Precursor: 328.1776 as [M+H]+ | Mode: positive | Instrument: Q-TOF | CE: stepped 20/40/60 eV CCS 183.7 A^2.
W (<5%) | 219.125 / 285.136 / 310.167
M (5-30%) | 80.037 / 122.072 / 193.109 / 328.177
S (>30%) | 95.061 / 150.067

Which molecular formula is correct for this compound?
C17H21N5O2
Which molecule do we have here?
2-{4-[5-(dimethylamino)pyrazine-2-carbonyl]piperazin-1-yl}phenol
Enter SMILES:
CN(C)c1cnc(C(=O)N2CCN(c3ccccc3O)CC2)cn1
